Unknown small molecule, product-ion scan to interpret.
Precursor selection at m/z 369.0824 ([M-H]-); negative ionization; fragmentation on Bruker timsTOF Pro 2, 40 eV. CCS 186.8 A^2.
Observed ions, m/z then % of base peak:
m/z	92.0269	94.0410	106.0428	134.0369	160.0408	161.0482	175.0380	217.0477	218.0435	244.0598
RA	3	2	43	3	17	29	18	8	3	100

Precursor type [M-H]-; M(neutral) = 369.0824 + 1.0073 = 370.0897 Da.
Of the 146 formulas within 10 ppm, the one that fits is C15H13F3N4O4 (+2.1 ppm, RDBE 10).
Candidate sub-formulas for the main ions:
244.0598 C11H9F3NO2-, loss of C4H3N3O2
218.0435 C9H7F3NO2-, loss of C6H5N3O2
217.0477 C10H8F3O2-, loss of C5H4N4O2
175.0380 C8H6F3O-, loss of C7H6N4O3
160.0408 C9H6NO2-, loss of C6H6F3N3O2
It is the C15H13F3N4O4 compound drawn as c12nncn1CC(C(=O)O)N(C(=O)c1ccc(OCC(F)(F)F)cc1)C2.
